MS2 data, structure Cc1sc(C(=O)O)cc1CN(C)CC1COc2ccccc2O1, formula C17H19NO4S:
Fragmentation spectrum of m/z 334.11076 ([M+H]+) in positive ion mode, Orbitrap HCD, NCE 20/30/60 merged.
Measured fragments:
67.05396[6] = C5H7+
95.04894[4] = C6H7O+
111.02612[6] = C6H7S+
127.02108[12] = C6H7OS+
137.00552[5] = C7H5OS+
155.01608[100] = C7H7O2S+
180.10213[5] = C10H14NO2+
334.11064[7] = C17H20NO4S+
